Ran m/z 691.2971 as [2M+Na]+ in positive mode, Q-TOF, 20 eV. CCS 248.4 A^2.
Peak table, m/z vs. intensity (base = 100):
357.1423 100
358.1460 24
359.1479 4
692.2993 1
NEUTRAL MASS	334.1529
FORMULA	C17H22N2O5
PRECURSOR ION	C34H44N4NaO10+
